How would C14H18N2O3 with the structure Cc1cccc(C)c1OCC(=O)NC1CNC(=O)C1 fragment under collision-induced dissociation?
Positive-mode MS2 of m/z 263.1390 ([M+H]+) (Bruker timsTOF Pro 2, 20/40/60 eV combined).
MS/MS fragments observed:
STRONG (over 30%):
84.0449
MEDIUM (5 to 30%):
105.0704 135.0815
WEAK (up to 5%):
79.0546
CCS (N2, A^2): 170.5
